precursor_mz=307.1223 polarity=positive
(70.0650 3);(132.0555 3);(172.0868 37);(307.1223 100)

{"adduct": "[M+H]+", "candidate_formulas": "C14H18N4O2S (-0.1 ppm), C12H12F2N8 (-0.9 ppm), C11H16F2N4O4 (+3.5 ppm), C7H21ClFN6O2P (+4.6 ppm), C9H13F3N8O (-4.6 ppm); 22 CHNOPSFCl formulas within 5 ppm", "formula": "C14H18N4O2S", "diagnostic_ions": "70.0650 = pyrrolinium (proline/pyrrolidine immonium)", "smiles": "CN(C1CCN(c2ccc(C#N)cn2)C1)S(=O)(=O)C1CC1", "instrument": "Orbitrap ID-X", "collision_energy": "NCE 20"}
